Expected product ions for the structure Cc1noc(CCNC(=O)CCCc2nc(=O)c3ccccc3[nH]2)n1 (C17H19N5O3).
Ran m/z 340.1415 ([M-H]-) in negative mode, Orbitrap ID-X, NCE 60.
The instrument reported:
# minor [up to 5%]
185.0711 [C11H9N2O-] / 58.0292 [C2H4NO-] / 56.0136 [C2H2NO-] / 41.9980 [CNO-]
# intermediate [5 to 30%]
213.0661 [C12H9N2O2-] / 171.0555 / 97.0401 [C4H5N2O-]
# dominant [over 30%]
159.0555
